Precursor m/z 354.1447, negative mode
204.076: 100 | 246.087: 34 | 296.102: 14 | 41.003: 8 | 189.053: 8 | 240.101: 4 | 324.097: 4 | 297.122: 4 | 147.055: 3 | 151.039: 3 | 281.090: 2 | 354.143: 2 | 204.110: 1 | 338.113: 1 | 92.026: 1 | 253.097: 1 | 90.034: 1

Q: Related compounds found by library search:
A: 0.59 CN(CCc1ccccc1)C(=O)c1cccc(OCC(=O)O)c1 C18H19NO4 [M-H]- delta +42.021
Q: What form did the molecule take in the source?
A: [M-H]-
Q: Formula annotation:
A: C19H21N3O4
Q: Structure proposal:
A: COc1ccc(C2=C(C(C)=O)C(C)Nc3c2c(=O)n(C)c(=O)n3C)cc1
Q: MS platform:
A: Orbitrap ID-X
Q: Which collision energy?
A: 45% (normalized)
